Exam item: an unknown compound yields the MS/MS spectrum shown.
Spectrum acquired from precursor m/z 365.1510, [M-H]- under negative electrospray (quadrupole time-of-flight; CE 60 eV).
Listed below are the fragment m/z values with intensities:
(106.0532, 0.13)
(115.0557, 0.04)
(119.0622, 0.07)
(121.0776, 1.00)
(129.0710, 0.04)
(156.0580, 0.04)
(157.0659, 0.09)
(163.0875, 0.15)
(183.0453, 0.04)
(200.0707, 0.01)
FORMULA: C21H22N2O4
GROUPS: carboxylic acid; amide; benzene ring
SMILES: CC(=O)N(C)c1cccc(NC(=O)CC2(C(=O)O)Cc3ccccc3C2)c1
